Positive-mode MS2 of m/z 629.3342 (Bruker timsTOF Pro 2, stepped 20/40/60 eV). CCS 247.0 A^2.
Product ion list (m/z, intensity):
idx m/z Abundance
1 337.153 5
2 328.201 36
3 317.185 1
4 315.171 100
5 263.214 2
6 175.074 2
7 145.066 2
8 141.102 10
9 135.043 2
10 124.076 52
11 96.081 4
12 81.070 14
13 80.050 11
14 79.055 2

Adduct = [2M+H]+
Neutral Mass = 314.1630
Formula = C18H22N2O3
Name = N-{[1-(1,3-dioxaindan-5-yl)cyclopropyl]methyl}-2-azabicyclo[2.2.1]heptane-2-carboxamide
Smiles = O=C(NCC1(c2ccc3c(c2)OCO3)CC1)N1CC2CCC1C2
